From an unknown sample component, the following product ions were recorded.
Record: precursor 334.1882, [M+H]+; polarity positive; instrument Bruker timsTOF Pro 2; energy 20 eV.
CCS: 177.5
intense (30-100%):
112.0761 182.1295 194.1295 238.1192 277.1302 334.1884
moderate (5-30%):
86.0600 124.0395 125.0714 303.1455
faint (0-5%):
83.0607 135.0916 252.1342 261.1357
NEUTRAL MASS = 333.1801
FRAGMENTS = 303.1455 C15H19N4O3+; 277.1302 C13H17N4O3+; 238.1192 C11H16N3O3+; 194.1295 C10H16N3O+; 182.1295 C9H16N3O+; 125.0714 C6H9N2O+; 124.0395 C6H6NO2+; 112.0761 C6H10NO+
FORMULA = C16H23N5O3
NAME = 3,5-dimethyl-N-{[(2S,3S)-4-methyl-3-(1-methyl-1H-pyrazol-5-yl)morpholin-2-yl]methyl}-1,2-oxazole-4-carboxamide
SMILES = Cc1noc(C)c1C(=O)NCC1OCCN(C)C1c1ccnn1C
